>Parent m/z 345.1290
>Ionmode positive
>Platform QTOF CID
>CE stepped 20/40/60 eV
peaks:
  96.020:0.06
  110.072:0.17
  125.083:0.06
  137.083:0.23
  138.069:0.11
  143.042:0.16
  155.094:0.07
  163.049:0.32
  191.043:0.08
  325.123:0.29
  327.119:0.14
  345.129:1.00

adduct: [M+H]+
neutral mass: 344.1209
formula: C13H15F3N6O2
precursor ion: C13H16F3N6O2+
neutral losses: H2O (water) to 327.119, FH (hydrogen fluoride) to 325.123
smiles: Cc1cc(C(F)(F)F)nn1CC(=O)NC1CCOC1c1ncn[nH]1
